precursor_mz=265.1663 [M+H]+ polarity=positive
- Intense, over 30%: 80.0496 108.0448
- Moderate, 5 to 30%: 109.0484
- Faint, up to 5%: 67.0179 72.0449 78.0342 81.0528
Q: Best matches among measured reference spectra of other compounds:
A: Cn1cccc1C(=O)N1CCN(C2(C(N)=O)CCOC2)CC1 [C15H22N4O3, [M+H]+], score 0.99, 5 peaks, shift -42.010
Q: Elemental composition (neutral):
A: C13H20N4O2
Q: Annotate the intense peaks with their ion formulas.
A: 108.0448 C6H6NO+, 80.0496 C5H6N+
Q: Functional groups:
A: amide; urea; piperazine
Q: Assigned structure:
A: CN(C)C(=O)N1CCN(C(=O)c2cccn2C)CC1
Q: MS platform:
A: Bruker timsTOF Pro 2
Q: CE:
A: 60 eV
Q: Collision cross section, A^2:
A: 157.2
